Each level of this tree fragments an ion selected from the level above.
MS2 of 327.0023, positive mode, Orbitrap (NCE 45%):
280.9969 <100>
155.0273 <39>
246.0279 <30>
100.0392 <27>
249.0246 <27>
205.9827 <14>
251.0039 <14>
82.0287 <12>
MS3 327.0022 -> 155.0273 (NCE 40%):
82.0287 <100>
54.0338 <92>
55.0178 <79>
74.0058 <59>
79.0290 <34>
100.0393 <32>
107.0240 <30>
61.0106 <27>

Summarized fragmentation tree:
C13H12ClN2O2S2+ -(C7H5ClOS)-> C6H7N2OS+
Which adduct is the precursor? [M+H]+
Which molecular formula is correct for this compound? C13H11ClN2O2S2
Record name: [4-[(4-chlorophenyl)sulfanyl]-2-(methylsulfanyl)-5-pyrimidinyl]acetic acid
Suggested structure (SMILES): CSc1ncc(CC(=O)O)c(Sc2ccc(Cl)cc2)n1
